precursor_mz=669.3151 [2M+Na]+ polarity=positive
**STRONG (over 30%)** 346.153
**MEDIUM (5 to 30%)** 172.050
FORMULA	C19H21N3O2
SMILES	C(=O)(c1ccc(C)nn1)N1CC2(CCOCC2)C1c1ccccc1
NAME	2-(6-methylpyridazine-3-carbonyl)-1-phenyl-7-oxa-2-azaspiro[3.5]nonane
INSTRUMENT	Bruker timsTOF Pro 2
COLLISION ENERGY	40 eV
CCS	266.7
